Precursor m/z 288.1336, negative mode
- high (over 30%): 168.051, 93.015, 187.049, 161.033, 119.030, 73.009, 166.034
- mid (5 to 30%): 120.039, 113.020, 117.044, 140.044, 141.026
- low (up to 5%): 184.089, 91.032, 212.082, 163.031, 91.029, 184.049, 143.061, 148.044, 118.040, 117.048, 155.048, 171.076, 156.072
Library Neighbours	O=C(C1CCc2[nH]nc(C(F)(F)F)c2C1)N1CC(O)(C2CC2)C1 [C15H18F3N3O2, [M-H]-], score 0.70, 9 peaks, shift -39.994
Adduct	[M-H]-
Formula	C13H18F3N3O
Fragments	187.049 C8H6F3N2-, 161.033 C6H4F3N2-, 117.044 C7H5N2-
Smiles	CC(C)N(C)C(=O)C1CCc2[nH]nc(C(F)(F)F)c2C1
Instrument	Bruker timsTOF Pro 2
Collision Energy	60 eV
Ccs	168.7
